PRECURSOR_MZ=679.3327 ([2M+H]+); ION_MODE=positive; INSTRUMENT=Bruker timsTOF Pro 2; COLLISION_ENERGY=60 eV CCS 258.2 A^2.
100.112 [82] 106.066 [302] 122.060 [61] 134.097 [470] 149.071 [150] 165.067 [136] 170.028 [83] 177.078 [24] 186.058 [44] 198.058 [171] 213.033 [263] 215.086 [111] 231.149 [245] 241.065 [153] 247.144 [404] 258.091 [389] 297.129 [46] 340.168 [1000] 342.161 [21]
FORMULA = C16H25N3O3S
FRAGMENTS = 340.168 C16H26N3O3S+; 258.091 C10H16N3O3S+; 231.149 C14H19N2O+; 198.058 C9H12NO2S+; 170.028 C7H8NO2S+; 149.071 C8H9N2O+; 106.066 C7H8N+; 100.112 C6H14N+
SMILES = CN(C)S(=O)(=O)c1ccc(CNC(=O)NC2CCCCC2)cc1
